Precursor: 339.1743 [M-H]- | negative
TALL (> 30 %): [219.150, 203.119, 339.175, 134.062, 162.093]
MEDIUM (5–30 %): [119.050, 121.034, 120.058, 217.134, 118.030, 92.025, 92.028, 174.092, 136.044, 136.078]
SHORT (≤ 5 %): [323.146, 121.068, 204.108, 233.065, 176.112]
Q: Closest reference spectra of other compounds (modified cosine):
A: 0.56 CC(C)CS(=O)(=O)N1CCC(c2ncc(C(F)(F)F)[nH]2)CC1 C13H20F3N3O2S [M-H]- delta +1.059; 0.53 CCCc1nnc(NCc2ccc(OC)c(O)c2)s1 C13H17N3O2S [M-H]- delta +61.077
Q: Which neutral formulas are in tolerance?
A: C17H28N2O3S (-1.4 ppm), C17H25F5O (-2.9 ppm), C12H23F3N6O2 (-5.5 ppm), C16H33ClO3S (-6.8 ppm), C10H22F2N8O3 (+9.7 ppm); 40 CHNOPSFCl formulas within 10 ppm
Q: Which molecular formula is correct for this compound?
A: C17H28N2O3S
Q: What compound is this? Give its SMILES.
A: CC(NC1CCN(S(=O)(=O)CC(C)C)CC1)c1cccc(O)c1
Q: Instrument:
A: Bruker timsTOF Pro 2
Q: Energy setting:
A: 40 eV
Q: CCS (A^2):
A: 178.8
